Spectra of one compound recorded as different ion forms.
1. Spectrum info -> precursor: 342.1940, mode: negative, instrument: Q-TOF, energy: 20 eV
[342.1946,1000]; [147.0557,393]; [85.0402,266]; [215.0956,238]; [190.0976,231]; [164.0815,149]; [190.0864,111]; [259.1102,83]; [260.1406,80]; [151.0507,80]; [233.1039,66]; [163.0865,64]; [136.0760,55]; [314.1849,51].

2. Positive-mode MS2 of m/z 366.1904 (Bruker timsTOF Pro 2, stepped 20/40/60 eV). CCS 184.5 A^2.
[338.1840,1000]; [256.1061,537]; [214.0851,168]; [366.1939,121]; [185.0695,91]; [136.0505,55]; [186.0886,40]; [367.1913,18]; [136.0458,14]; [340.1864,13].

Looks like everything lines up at 343.2013 from 342.1940 as [M-H]-, 343.2012 from 366.1904 as [M+Na]+ neutral.
FORMULA: C18H25N5O2
FRAGMENTS: from the [M+Na]+ precursor, 338.1840 C18H25N3NaO2+, 256.1061 C12H15N3NaO2+, 186.0886 C10H13NNaO+, 185.0695 C9H10N2NaO+, 136.0505 C6H6N3O+
SMILES: C#CCCC1(CCC(=O)NC(C)c2nc(C3CCCCC3)no2)N=N1
